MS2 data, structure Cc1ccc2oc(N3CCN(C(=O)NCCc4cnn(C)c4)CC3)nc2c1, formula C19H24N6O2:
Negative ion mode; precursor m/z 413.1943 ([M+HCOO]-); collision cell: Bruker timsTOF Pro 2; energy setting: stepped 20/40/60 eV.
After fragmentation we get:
216.1127 100 C12H14N3O-
367.1885 60 C19H23N6O2-
146.0491 59
147.0548 31 C8H7N2O-
